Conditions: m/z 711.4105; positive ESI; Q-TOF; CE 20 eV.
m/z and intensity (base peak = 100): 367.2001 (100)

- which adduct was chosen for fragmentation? [2M+Na]+
- Mass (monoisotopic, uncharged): 344.2100
- Anyone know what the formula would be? C20H28N2O3
- Major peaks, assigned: 367.2001 C20H28N2NaO3+
